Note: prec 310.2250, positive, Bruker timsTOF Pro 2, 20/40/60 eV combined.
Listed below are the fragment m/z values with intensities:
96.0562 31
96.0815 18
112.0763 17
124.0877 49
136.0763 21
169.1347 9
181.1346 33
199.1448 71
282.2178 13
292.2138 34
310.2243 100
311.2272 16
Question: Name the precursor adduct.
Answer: [M+H]+
Question: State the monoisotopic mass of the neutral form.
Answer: 309.2165
Question: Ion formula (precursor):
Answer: C15H28N5O2+
Question: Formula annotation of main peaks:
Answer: 292.2138 C15H26N5O+; 199.1448 C10H19N2O2+; 181.1346 C10H17N2O+; 136.0763 C8H10NO+; 124.0877 C6H10N3+; 112.0763 C6H10NO+; 96.0815 C6H10N+; 96.0562 C4H6N3+
Question: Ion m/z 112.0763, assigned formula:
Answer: C6H10NO+
Question: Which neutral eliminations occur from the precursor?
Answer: H2O (water) to 292.2138
Question: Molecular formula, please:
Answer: C15H27N5O2
Question: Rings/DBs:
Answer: 5
Question: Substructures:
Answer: amide; alcohol; tertiary amine; piperidine
Question: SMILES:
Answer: CCn1nnc(C)c1CN1CCCC(O)(CC(=O)N(C)C)C1
